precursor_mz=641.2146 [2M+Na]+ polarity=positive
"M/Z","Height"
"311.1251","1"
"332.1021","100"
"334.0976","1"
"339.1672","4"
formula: C14H16FN3O4
fragments: 332.1021 C14H16FN3NaO4+
instrument: Bruker timsTOF Pro 2
collision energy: 20 eV
ccs: 242.0
